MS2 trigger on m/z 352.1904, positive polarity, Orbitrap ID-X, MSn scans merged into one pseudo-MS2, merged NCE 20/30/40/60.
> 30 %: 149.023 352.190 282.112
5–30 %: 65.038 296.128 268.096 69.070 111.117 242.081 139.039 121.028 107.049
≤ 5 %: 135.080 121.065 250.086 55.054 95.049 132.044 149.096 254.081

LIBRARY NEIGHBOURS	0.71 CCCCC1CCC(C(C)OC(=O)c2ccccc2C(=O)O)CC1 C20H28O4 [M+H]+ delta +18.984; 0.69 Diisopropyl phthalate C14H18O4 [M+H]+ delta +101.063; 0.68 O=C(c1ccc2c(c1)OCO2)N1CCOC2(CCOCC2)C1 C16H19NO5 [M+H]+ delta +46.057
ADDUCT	[M+H]+
NEUTRAL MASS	351.1834
FORMULA	C22H25NO3
CLASS	Benzenoids > Tetralins
SMILES	CC1(C)CCC(C)(C)c2cc(NC(=O)c3ccc(C(=O)O)cc3)ccc21
NAME	Tamibarotene
